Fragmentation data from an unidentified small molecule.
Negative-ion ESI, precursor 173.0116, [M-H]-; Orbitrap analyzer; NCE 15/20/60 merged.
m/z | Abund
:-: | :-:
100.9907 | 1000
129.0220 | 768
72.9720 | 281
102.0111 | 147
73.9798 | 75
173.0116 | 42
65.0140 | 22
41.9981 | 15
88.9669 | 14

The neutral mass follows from [M-H]- as 173.0116 + 1.0073 = 174.0189 Da.
Of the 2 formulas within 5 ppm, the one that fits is C6H7ClN2O2 (-4.2 ppm, RDBE 4).
Annotated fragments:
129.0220 C5H6ClN2-, loss of carbon dioxide (CO2)
100.9907 C3H2ClN2-, loss of C3H4O2
Substructure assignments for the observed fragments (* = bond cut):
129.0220 *c1c(Cl)cnn1CC
100.9907 *c1c(Cl)cnn1*
This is 4-Chloro-1-ethyl-1H-pyrazole-5-carboxylic acid (C6H7ClN2O2): CCn1ncc(Cl)c1C(=O)O
